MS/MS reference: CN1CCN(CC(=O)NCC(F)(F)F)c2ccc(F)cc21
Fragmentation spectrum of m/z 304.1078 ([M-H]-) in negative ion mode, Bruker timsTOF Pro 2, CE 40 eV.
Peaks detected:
{68.9966, 51} = CF3-
{76.0023, 7} = C2F2N-
{99.0123, 7} = C4H2FNO-
{103.9956, 100} = C3F2NO-
{110.0411, 11} = C6H5FN-
{124.0019, 5} = C3HF3NO-
{135.0353, 10} = C7H4FN2-
{148.0444, 8} = C8H5FN2-
{149.0523, 26} = C8H6FN2-
{163.0671, 4} = C9H8FN2-
{165.0893, 4}
{177.0475, 5} = C9H6FN2O-
{205.0770, 7} = C11H10FN2O-
{216.0917, 8}
{216.0951, 7}
{284.1006, 5} = C13H13F3N3O-
CCS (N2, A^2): 164.9
